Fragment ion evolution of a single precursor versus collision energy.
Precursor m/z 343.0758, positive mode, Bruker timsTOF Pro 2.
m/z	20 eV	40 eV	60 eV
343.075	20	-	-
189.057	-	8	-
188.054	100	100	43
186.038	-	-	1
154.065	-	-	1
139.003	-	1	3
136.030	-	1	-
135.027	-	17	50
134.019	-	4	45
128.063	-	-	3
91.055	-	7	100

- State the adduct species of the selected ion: [M+H]+
- Annotate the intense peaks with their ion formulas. 188.054 C11H10NS+
- Deduce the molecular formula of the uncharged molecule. C17H14N2O4S
- Predicted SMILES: CC(NC(=O)c1cc(C(=O)O)co1)c1nc(-c2ccccc2)cs1
